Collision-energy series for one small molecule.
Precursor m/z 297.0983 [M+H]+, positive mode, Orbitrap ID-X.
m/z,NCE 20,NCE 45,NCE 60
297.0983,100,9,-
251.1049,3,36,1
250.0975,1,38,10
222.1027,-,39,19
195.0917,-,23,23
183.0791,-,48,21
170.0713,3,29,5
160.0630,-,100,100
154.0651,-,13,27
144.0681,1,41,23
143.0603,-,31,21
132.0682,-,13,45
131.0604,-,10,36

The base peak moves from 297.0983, C15H13N4O3+, at the lowest energy to 160.0630, C9H8N2O+, at the highest.
1. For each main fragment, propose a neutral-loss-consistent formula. 251.1049 C15H13N3O+; 250.0975 C15H12N3O+; 222.1027 C14H12N3+; 160.0630 C9H8N2O+; 154.0651 C11H8N+; 144.0681 C9H8N2+; 143.0603 C9H7N2+; 132.0682 C8H8N2+
2. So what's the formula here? C15H12N4O3
3. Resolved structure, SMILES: Cc1cc([N+](=O)[O-])cnc1Oc1ccc(-n2cccn2)cc1
4. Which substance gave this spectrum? 3-methyl-5-nitro-2-[4-(1H-pyrazol-1-yl)phenoxy]pyridine
